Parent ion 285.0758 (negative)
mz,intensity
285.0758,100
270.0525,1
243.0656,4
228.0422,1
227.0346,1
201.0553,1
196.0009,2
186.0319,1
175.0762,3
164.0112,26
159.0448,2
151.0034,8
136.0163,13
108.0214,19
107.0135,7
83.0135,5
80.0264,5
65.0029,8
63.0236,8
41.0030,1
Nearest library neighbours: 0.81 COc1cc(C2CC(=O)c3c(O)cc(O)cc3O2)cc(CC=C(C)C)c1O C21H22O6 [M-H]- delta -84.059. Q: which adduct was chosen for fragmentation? [M-H]-. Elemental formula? C16H14O5. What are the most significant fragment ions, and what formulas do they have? 164.0112 C8H4O4-, 151.0034 C7H3O4-, 136.0163 C7H4O3-, 108.0214 C6H4O2-, 63.0236 C5H3-. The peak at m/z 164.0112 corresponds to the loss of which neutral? C8H9O. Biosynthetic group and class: Shikimates and Phenylpropanoids > Flavonoids > Flavanones. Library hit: Isosakuranetin. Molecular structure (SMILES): COc1ccc(C2CC(=O)c3c(O)cc(O)cc3O2)cc1. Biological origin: Chromolaena odorata, Artemisia campestris, Populus tremuloides and 31 more. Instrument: Orbitrap ID-X. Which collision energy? NCE 20/45/60 merged.
